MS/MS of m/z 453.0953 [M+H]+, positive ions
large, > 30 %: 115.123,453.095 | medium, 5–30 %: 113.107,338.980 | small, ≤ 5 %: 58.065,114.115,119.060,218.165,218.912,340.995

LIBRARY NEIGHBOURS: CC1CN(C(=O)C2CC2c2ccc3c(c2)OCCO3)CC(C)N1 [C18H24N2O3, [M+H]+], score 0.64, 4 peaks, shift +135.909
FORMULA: C19H25BrN4O2S
FRAGMENTS: 340.995 C13H14BrN2O2S+; 338.980 C13H12BrN2O2S+; 115.123 C6H15N2+; 113.107 C6H13N2+
GROUPS: tertiary amine, sulfonamide, benzene ring, pyridine, piperazine, aryl bromide
SMILES: CCN1CCN(C(CNS(=O)(=O)c2ccc(Br)cc2)c2cccnc2)CC1
INSTRUMENT: Orbitrap ID-X
COLLISION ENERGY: NCE 20
